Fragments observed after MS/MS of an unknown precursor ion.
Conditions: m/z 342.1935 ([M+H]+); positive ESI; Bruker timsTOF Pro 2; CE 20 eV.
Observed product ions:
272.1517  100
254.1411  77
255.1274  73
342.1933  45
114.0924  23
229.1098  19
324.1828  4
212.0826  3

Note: [M+H]+ assumed; M = 342.1935 - 1.0073 = 341.1862 Da.
10 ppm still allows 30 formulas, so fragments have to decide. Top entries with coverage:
C15H24FN5O3 -0.3 ppm, 100%
C10H25ClFN9O +2.2 ppm, 100%
C18H23N5O2 +3.1 ppm, 100%
Equal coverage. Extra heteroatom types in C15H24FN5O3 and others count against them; C18H23N5O2 stands (+3.1 ppm, RDBE 10).
Explained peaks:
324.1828 C18H22N5O+, loss of water (H2O)
272.1517 C14H18N5O+, loss of C4H6O
254.1411 C14H16N5+, loss of C4H8O2
229.1098 C12H13N4O+, loss of C6H11NO
212.0826 C12H10N3O+, loss of C6H14N2O
114.0924 C6H12NO+, loss of C12H12N4O
Annotated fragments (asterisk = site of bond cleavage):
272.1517 *NCCNC(=O)c1nc(C2CC2)n(-c2ccccc2)n1
229.1098 *NC(=O)c1nc(C2CC2)n(-c2ccccc2)n1
212.0826 *C(=O)c1nc(C2CC2)n(-c2ccccc2)n1
114.0924 *CCNC(=O)C(C)C
Record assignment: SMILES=n1c(C(=O)NCCNC(=O)C(C)C)nn(-c2ccccc2)c1C1CC1; formula=C18H23N5O2
